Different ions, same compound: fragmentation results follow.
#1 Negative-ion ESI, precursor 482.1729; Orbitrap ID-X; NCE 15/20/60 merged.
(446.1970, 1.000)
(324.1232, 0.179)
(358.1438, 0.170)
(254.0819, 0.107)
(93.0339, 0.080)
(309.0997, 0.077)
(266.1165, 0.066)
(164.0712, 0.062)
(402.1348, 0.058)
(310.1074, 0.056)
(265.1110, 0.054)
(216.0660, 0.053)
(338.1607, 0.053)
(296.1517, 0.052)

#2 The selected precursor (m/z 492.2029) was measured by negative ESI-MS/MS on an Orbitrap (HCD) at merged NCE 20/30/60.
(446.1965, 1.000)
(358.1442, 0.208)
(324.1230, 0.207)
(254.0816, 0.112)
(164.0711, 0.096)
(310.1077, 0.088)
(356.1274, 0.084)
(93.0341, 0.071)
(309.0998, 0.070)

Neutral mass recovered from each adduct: 447.2035 from 482.1729 as [M+Cl]-, 447.2047 from 492.2029 as [M+HCOO]-.
Which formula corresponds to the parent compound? C27H29NO5
What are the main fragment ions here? from the [M+HCOO]- precursor, 446.1965 C27H28NO5-; 358.1442 C23H20NO3-; 324.1230 C19H18NO4-; 254.0816 C15H12NO3-; 164.0711 C9H10NO2-
Please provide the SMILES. CCOc1ccc(C2C(C(=O)OC)=C(C)NC3=C2C(=O)CC(c2ccc(OC)cc2)C3)cc1
